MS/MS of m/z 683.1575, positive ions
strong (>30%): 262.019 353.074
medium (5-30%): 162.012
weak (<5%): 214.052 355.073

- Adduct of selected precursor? [2M+Na]+
- State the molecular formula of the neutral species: C17H15FN2O2S
- Instrument: Bruker timsTOF Pro 2
- Collision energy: 40 eV
- CCS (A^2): 245.5
